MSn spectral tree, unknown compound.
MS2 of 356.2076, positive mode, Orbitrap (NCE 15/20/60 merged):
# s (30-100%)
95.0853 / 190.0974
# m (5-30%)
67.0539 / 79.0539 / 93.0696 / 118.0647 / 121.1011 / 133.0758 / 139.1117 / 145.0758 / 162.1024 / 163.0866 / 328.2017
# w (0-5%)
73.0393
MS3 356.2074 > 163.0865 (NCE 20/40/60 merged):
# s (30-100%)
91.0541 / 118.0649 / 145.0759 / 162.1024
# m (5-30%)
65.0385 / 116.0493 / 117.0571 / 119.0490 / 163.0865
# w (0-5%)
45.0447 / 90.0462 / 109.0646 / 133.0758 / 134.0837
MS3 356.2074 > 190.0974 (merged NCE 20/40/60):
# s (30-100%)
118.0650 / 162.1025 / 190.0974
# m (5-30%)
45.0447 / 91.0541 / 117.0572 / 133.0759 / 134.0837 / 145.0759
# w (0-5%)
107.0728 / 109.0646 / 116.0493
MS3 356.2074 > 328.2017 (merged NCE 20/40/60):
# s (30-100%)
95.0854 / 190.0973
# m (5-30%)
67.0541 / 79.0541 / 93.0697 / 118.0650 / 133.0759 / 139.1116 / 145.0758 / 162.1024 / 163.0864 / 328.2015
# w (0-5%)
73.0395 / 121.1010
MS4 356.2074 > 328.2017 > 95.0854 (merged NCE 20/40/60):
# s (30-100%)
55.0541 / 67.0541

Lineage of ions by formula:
C19H26N5O2+ -(N2)-> C19H26N3O2+ -(C12H15N3O2)-> C7H11+
1. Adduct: [M+H]+
2. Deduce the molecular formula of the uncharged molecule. C19H25N5O2
3. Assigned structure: Cc1ccc(-c2nnn(CC(=O)NC3CCCC34CCOCC4)n2)cc1
